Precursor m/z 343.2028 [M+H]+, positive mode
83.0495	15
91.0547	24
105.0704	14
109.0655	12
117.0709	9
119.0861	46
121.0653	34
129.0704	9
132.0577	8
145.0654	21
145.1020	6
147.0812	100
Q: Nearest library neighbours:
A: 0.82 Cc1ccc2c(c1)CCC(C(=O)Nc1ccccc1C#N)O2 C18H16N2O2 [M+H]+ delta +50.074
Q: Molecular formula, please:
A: C20H26N2O3
Q: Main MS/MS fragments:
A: 147.0812 C10H11O+, 145.0654 C10H9O+, 121.0653 C8H9O+, 119.0861 C9H11+, 91.0547 C7H7+
Q: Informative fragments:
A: 91.0547 = benzyl/tropylium
Q: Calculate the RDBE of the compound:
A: 9
Q: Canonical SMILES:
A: C1(COc2ccccc2CNCc2noc3c2CCCC3)CCCO1
Q: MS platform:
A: Bruker timsTOF Pro 2
Q: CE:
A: 40 eV
Q: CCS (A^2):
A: 184.4
